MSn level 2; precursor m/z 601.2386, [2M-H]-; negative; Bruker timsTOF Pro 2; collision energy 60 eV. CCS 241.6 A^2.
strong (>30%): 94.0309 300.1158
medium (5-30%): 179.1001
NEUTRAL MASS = 301.1227
FORMULA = C16H16FN3O2
FRAGMENTS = 300.1158 C16H15FN3O2-
SMILES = O=C(Nc1cc(F)cc(N2CCCC2)c1)c1ccc(O)nc1
